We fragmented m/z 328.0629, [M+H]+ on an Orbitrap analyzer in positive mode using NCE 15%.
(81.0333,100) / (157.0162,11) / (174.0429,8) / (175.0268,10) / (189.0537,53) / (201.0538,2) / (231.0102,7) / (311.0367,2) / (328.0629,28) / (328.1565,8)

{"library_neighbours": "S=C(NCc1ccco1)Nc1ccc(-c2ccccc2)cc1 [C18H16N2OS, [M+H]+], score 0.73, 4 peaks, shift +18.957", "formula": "C12H14ClN5O2S", "smiles": "Cc1c(Cl)c(C(=O)NNC(=S)NCc2ccco2)nn1C"}
